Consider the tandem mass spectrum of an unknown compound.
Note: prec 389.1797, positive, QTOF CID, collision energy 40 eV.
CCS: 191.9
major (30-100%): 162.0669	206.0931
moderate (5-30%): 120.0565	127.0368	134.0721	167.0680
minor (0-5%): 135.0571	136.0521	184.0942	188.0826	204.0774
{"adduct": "[M+H]+", "formula": "C20H22F2N4O2", "smiles": "O=C(Nc1cccnc1N1CCOCC1)N1CC(Cc2ccc(F)cc2F)C1", "name": "3-[(2,4-difluorophenyl)methyl]-N-[2-(morpholin-4-yl)pyridin-3-yl]azetidine-1-carboxamide"}
